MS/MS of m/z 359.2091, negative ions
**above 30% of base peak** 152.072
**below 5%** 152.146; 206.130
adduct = [M-H]-
formula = C19H28N4O3
fragments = 152.072 C8H10NO2-
smiles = Cn1nc(C(C)(C)C)cc1NC(=O)CCN1C(=O)C2CCCCC2C1=O
instrument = Bruker timsTOF Pro 2
collision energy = 40 eV
ccs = 188.7
